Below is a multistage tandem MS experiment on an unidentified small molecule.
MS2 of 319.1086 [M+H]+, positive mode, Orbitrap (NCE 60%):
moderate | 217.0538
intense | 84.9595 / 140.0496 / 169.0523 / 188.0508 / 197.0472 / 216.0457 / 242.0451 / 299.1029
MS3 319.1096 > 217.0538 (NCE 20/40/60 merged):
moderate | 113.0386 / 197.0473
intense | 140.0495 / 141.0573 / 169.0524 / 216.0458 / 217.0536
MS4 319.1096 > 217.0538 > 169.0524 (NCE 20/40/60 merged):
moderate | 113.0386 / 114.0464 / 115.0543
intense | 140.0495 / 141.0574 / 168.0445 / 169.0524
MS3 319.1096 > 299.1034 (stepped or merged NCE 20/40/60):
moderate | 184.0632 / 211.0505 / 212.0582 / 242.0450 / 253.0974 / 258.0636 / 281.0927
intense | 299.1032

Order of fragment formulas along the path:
C16H16FN2O4+ -(C4H8NO2)-> C12H8FNO2+
C16H16FN2O4+ -(FH)-> C16H15N2O4+
{"formula": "C16H15FN2O4", "class": "Quinolines and derivatives / Quinoline carboxylic acids", "smiles": "CC1COc2c(C3(N)CC3)c(F)cc3c(=O)c(C(=O)O)cn1c23", "name": "Pazufloxacin"}
